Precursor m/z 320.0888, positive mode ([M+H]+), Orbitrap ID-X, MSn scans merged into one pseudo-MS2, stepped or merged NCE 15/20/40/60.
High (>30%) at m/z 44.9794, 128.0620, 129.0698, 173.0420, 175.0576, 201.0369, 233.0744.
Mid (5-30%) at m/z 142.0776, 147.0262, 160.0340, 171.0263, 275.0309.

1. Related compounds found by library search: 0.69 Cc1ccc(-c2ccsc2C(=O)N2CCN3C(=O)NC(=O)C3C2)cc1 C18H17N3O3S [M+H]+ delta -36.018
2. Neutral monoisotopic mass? 319.0813
3. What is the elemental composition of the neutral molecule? C15H17N3OS2
4. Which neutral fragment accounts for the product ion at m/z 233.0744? C3H5NS
5. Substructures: amide, benzene ring, thiophene
6. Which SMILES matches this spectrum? CCNC(=S)NNC(=O)c1csc(C)c1-c1ccccc1
